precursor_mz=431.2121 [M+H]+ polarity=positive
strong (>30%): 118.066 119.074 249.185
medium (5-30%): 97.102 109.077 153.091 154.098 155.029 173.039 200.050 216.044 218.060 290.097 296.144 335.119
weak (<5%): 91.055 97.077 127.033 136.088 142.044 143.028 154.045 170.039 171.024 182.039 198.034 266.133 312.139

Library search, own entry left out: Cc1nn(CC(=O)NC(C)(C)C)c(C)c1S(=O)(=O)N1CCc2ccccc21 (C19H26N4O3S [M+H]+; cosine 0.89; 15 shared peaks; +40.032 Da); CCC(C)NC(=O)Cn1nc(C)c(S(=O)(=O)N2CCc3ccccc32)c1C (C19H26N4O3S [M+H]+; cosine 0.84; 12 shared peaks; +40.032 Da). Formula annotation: C22H30N4O3S. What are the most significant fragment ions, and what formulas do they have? 119.074 C8H9N+, 118.066 C8H8N+, 109.077 C6H9N2+. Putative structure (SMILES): Cc1nn(CC(=O)NC2CCCCC2C)c(C)c1S(=O)(=O)N1CCc2ccccc21. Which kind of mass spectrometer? Bruker timsTOF Pro 2. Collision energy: 40 eV. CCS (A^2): 209.9.
